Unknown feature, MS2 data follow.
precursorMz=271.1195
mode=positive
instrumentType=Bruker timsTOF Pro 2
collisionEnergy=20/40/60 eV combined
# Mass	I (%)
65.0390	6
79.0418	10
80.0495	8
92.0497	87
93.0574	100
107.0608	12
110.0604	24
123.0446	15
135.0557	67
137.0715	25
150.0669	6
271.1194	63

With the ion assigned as [M+H]+, the free molecule has mass 271.1195 - 1.0073 = 270.1122.
Formula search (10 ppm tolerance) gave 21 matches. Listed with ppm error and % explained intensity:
C14H14N4O2 +2.0 ppm, 100%
C11H15FN4O3 -2.2 ppm, 100%
C12H19N2O3P -4.1 ppm, 98%
C13H19ClN2O2 -4.7 ppm, 98%
Candidate C14H14N4O2 preferred (+2.0 ppm, RDBE 10); candidates such as C11H15FN4O3 achieve the same coverage only with more heteroatom kinds.
Observed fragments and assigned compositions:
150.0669 C7H8N3O+, loss of C7H7NO
137.0715 C7H9N2O+, loss of C7H6N2O
135.0557 C7H7N2O+, loss of C7H8N2O
107.0608 C6H7N2+, loss of C8H8N2O2
93.0574 C6H7N+, loss of C8H8N3O2
92.0497 C6H6N+, loss of C8H9N3O2
80.0495 C5H6N+, loss of C9H9N3O2
79.0418 C5H5N+, loss of C9H10N3O2
65.0390 C5H5+, loss of C9H10N4O2
Which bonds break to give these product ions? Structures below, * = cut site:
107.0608 *NCc1cccnc1
93.0574 *Cc1cccnc1
92.0497 *Cc1cccnc1
80.0495 *c1cccnc1
Structure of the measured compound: 5-(2,5-dimethylfuran-3-yl)-N-[(pyridin-3-yl)methyl]-1,3,4-oxadiazol-2-amine, C14H14N4O2, c1c(C)oc(C)c1-c1nnc(NCc2cccnc2)o1.
